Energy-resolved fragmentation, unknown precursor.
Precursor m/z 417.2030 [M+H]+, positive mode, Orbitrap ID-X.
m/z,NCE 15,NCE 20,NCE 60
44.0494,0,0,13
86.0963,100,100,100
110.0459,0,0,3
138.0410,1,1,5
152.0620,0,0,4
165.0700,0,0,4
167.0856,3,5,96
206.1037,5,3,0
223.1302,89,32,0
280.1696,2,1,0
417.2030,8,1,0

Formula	C23H24N6O2
Smiles	CC(C)CC(NC(=O)Cc1ccc(-c2ccccc2)cc1)c1nc(-c2ncn[nH]2)no1
